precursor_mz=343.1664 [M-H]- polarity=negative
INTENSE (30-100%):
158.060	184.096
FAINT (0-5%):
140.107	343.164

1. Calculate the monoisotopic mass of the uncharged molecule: 344.1736
2. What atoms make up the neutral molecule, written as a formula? C19H24N2O4
3. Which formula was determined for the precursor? C19H23N2O4-
4. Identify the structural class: Amino acids, peptides, and analogues
5. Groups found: carboxylic acid, amide, ketone, benzene ring, indole
6. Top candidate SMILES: c1cccc2c1c(C(C)=O)cn2CCC(=O)NC(CC(C)C)C(=O)O
7. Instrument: Orbitrap ID-X
8. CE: NCE 20%
